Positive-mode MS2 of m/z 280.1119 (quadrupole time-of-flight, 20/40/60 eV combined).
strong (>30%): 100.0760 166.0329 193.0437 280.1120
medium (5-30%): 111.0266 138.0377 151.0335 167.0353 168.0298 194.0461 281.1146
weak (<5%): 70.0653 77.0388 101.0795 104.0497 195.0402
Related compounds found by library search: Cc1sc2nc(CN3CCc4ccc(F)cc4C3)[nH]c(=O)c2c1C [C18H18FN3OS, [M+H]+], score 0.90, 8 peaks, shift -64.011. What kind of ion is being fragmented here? [M+H]+. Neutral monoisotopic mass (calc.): 279.1041. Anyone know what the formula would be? C13H17N3O2S. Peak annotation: 193.0437 C9H9N2OS+; 151.0335 C7H7N2S+; 100.0760 C5H10NO+; 70.0653 C4H8N+. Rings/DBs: 7. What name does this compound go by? 5,6-dimethyl-2-[(morpholin-4-yl)methyl]-3H,4H-thieno[2,3-d]pyrimidin-4-one. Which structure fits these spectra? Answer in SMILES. Cc1sc2nc(CN3CCOCC3)[nH]c(=O)c2c1C.
